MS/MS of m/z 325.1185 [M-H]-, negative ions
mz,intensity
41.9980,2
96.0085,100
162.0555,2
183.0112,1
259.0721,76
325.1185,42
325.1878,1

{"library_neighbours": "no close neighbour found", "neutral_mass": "326.1267", "candidate_formulas": "C12H19N6O3P (+0.5 ppm), C16H20F2N2OS (-2.0 ppm), C18H18N2O4 (-2.7 ppm); 28 CHNOPSFCl formulas within 5 ppm", "formula": "C18H18N2O4", "precursor_ion": "C18H17N2O4-", "fragments": "259.0721 C13H11N2O4-; 96.0085 C4H2NO2-", "diagnostic_ions": "41.9980 = cyanate", "smiles": "c1cc(OCC)ccc1C(=O)NN1C(=O)C2C3C=CC(C3)C2C1=O", "instrument": "Orbitrap ID-X", "collision_energy": "stepped or merged NCE 20/30/60"}
